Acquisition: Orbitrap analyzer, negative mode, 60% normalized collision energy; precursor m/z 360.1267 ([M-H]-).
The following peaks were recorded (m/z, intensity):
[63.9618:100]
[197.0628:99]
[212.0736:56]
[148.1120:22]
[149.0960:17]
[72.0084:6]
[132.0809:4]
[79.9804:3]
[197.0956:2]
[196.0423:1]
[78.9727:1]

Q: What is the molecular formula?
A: C19H23NO4S
Q: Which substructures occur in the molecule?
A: carboxylic acid, sulfonamide, benzene ring
Q: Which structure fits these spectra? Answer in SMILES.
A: CC(C)(C)c1ccc(S(=O)(=O)NC(Cc2ccccc2)C(=O)O)cc1
